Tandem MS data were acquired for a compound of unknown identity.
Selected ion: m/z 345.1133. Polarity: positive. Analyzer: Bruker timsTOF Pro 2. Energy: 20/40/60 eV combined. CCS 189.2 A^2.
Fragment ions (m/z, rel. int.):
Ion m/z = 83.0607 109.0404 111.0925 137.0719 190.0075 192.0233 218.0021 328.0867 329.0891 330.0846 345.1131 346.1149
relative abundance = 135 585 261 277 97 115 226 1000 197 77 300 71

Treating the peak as [M+H]+ leaves a neutral of 345.1133 - 1.0073 = 344.1060 Da.
Accurate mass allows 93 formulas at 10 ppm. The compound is C15H16N6O2S (+1.4 ppm, 11 rings plus double bonds).
Fragment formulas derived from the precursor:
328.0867 C15H14N5O2S+, loss of ammonia (H3N)
218.0021 C9H4N3O2S+, loss of C6H13N3
192.0233 C8H6N3OS+, loss of C7H11N3O
190.0075 C8H4N3OS+, loss of C7H13N3O
137.0719 C7H9N2O+, loss of C8H8N4OS
111.0925 C6H11N2+, loss of C9H6N4O2S
109.0404 C5H5N2O+, loss of C10H12N4OS
83.0607 C4H7N2+, loss of C11H10N4O2S
Substructures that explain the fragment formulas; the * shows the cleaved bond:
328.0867 *C(=O)c1cc(-c2csc(NC(=O)c3cc(C)nn3CC)n2)c[nH]1
218.0021 *C(=O)Nc1nc(-c2c[nH]c(C(*)=O)c2)cs1
192.0233 *c1nc(-c2c[nH]c(C(N)=O)c2)cs1
190.0075 *c1nc(-c2c[nH]c(C(N)=O)c2)cs1
The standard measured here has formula C15H16N6O2S and structure CCn1nc(C)cc1C(=O)Nc1nc(-c2c[nH]c(C(N)=O)c2)cs1.
